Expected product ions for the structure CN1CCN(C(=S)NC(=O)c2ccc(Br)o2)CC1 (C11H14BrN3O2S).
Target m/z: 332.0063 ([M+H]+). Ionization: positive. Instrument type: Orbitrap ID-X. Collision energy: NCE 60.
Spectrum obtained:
short, up to 5%: 42.0337 [C2H4N+], 44.0493 [C2H6N+], 82.0648 [C5H8N+], 109.0758
medium, 5 to 30%: 58.0648 [C3H8N+], 84.0804 [C5H10N+], 86.0055 [C3H4NS+], 99.0914 [C5H11N2+], 143.0636 [C6H11N2S+], 172.9233 [C5H2BrO2+]
tall, over 30%: 101.1070 [C5H13N2+]
